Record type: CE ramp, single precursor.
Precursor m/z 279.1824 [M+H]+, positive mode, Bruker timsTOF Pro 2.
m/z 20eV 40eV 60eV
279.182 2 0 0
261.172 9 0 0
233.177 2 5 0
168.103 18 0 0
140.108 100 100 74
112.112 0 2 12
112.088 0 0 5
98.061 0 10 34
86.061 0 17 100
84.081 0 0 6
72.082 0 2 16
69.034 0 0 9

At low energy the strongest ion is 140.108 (C8H14NO+), but at high energy 86.061 (C4H8NO+) outgrows it.
What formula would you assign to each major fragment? 168.103 C9H14NO2+; 140.108 C8H14NO+; 112.112 C7H14N+; 98.061 C5H8NO+; 86.061 C4H8NO+; 72.082 C4H10N+
MolecularFormula: C14H22N4O2
Tentative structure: C1CCN(C(C(=O)Nc2cc(C)n(C)n2)C(C)C)C1=O
Identity: N-(1,5-dimethyl-1H-pyrazol-3-yl)-3-methyl-2-(2-oxopyrrolidin-1-yl)butanamide
